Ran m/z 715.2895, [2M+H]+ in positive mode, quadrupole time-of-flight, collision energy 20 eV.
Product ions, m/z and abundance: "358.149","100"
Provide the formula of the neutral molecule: C15H18F3N5O2.
